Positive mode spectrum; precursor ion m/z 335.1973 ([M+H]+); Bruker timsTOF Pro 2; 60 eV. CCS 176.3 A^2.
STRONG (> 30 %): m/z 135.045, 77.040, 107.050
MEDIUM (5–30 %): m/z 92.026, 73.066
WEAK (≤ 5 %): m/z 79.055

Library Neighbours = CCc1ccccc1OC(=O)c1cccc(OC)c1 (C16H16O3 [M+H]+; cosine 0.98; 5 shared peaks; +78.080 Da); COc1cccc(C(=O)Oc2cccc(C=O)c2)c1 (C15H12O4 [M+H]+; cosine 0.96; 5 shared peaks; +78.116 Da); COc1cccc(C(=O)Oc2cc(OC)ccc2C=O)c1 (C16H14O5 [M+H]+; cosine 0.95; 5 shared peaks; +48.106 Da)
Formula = C18H26N2O4
Precursor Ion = C18H27N2O4+
Smiles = COc1ccc(C(=O)N2CCCN(C(=O)C(C)(C)OC)CC2)cc1
